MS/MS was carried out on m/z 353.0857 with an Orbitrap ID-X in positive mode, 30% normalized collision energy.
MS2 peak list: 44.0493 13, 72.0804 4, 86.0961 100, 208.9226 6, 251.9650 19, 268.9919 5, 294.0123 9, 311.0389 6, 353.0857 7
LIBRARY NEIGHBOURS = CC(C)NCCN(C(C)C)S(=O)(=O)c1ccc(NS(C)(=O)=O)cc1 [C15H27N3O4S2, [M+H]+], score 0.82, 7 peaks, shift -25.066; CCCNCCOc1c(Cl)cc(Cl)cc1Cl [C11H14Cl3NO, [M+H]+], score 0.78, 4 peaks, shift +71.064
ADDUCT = [M+H]+
FORMULA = C14H22Cl2N2O2S
SMILES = C(C)(C)N(CCNC(C)C)S(=O)(=O)c1ccc(Cl)cc1Cl
